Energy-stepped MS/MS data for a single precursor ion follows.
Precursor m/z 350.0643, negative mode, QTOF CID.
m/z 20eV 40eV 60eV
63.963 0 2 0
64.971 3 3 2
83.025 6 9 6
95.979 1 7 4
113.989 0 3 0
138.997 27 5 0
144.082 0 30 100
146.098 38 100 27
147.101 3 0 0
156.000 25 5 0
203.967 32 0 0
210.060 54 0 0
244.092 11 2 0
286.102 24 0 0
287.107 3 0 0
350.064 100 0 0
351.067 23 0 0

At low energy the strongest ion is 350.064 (C15H16N3O3S2-), but at high energy 144.082 (C10H10N-) outgrows it.
Adduct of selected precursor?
[M-H]-
Major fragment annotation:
210.060 C10H12NO2S-, 203.967 C5H4N2O3S2-, 146.098 C10H12N-, 144.082 C10H10N-, 138.997 C5H3N2OS-
Empirical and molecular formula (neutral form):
C15H17N3O3S2
What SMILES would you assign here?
CC(=O)Nc1ncc(S(=O)(=O)N2CCc3cc(C)c(C)cc32)s1
